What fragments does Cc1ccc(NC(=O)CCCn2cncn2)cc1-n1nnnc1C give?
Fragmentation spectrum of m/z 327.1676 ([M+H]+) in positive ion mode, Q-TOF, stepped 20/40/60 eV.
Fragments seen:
mz,intensity,formula
77.039,10,C6H5+
104.050,21,C7H6N+
133.076,15,
138.066,18,C6H8N3O+
145.077,19,
160.087,27,
189.102,12,
230.129,100,
